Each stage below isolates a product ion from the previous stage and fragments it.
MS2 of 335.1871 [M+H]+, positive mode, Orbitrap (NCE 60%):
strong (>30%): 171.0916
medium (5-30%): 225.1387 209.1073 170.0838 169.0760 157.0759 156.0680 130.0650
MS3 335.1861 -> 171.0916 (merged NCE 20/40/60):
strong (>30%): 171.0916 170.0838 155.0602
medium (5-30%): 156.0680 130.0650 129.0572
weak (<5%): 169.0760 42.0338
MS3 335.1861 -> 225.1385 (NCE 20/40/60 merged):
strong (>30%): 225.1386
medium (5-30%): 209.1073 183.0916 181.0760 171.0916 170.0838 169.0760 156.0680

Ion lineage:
C20H23N4O+ -(C9H12N2O)-> C11H11N2+
C20H23N4O+ -(C5H6N2O)-> C15H17N2+
Question: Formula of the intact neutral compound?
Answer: C20H22N4O
Question: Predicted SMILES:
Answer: c1(N2CCCC(COc3ncc(C)cn3)C2)ccnc2ccccc12
